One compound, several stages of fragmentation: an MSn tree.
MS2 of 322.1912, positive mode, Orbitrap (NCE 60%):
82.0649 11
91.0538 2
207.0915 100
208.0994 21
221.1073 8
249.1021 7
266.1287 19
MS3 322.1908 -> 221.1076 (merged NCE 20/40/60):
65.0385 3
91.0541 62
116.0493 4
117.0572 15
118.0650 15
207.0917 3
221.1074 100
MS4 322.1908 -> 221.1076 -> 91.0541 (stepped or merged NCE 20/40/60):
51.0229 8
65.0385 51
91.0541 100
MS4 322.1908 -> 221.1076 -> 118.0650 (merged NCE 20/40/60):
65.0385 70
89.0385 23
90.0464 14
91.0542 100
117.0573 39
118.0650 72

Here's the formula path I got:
C20H24N3O+ -(C5H11NO)-> C15H13N2+
1. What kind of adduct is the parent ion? [M+H]+
2. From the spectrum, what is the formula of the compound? C20H23N3O
3. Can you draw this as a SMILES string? CC(C)(C)NC(=O)CCc1ccc2nc(-c3ccccc3)[nH]c2c1
